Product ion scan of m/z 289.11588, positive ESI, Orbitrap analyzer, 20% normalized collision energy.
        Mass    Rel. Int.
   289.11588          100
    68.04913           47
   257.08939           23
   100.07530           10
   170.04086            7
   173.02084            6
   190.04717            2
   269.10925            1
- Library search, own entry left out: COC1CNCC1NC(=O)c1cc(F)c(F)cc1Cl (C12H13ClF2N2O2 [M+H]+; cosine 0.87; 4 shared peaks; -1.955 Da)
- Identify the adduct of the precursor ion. [M+H]+
- Elemental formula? C13H15F3N2O2
- Fragment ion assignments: 257.08939 C12H12F3N2O+; 100.07530 C5H10NO+; 68.04913 C4H6N+
- What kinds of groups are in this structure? amide, methoxy, secondary amine, benzene ring, pyrrolidine, trifluoromethyl
- Proposed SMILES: COC1CNCC1NC(=O)c1ccccc1C(F)(F)F
